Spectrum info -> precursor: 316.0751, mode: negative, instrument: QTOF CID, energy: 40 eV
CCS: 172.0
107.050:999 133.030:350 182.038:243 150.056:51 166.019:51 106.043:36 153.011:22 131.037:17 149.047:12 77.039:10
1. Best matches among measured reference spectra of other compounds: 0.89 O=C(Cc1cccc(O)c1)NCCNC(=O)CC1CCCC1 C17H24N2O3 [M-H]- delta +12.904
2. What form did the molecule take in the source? [M-H]-
3. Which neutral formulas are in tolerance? C11H19F3NO2PS (-0.8 ppm), C17H16ClNO3 (+1.6 ppm), C10H18F3N3OS2 (-6.2 ppm), C15H15ClF3NO (+9.3 ppm); 61 CHNOPSFCl formulas within 10 ppm
4. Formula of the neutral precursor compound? C17H16ClNO3
5. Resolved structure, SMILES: C(C(=O)NCc1cc(Cl)cc2c1OCC2)c1ccccc1O
